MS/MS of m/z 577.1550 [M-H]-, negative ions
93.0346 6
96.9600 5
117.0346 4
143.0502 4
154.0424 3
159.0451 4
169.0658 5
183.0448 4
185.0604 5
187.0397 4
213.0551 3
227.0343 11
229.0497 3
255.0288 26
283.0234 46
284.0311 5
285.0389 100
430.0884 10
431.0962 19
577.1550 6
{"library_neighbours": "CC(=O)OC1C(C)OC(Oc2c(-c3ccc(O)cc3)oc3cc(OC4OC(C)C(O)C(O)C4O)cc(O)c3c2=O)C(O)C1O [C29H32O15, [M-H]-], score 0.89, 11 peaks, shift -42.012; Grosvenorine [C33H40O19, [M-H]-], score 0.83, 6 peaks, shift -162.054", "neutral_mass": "578.1636", "candidate_formulas": "C23H30Cl2F2N6O5 (0.0 ppm), C27H30O14 (-2.2 ppm), C28H33F2N2O3PS2 (-2.7 ppm), C18H31N10O6PS2 (+2.7 ppm), C32H26F4N2O2S (-4.9 ppm); 397 CHNOPSFCl formulas within 5 ppm", "formula": "C27H30O14", "fragments": "431.0962 C21H19O10-, 430.0884 C21H18O10-, 285.0389 C15H9O6-, 283.0234 C15H7O6-, 255.0288 C14H7O5-", "neutral_losses": "C6H10O4 (an anhydro-deoxyhexose) to 431.0962", "groups": "phenol, alcohol, glycoside, benzene ring", "smiles": "CC1OC(Oc2cc(O)c3c(=O)c(OC4OC(C)C(O)C(O)C4O)c(-c4ccc(O)cc4)oc3c2)C(O)C(O)C1O", "name": "Kaempferitrin", "reported_from": "Arabidopsis thaliana, Chenopodiastrum murale, Justicia spicigera, Humulus lupulus and others", "instrument": "Orbitrap ID-X, MSn scans merged into one pseudo-MS2", "collision_energy": "NCE 20/30/40/60 merged"}
